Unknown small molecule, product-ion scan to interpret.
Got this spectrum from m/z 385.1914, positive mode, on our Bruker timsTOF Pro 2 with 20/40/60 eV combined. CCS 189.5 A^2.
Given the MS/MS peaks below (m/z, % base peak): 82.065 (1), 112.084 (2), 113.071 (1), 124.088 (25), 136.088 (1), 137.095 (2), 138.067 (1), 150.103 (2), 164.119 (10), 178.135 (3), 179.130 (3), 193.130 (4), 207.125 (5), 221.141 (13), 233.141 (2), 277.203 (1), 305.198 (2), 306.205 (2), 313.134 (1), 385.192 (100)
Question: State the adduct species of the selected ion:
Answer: [M+H]+
Question: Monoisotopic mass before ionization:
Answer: 384.1831
Question: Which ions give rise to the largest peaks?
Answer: 221.141 C11H17N4O+; 164.119 C9H14N3+; 124.088 C6H10N3+
Question: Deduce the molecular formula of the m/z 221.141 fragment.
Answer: C11H17N4O+
Question: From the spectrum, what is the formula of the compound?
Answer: C17H28N4O4S
Question: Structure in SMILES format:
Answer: Cc1cc(N2CCCC(N(CCOCC3CC3)S(C)(=O)=O)C2=O)n(C)n1
Question: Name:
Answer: N-[2-(cyclopropylmethoxy)ethyl]-N-[1-(1,3-dimethyl-1H-pyrazol-5-yl)-2-oxopiperidin-3-yl]methanesulfonamide
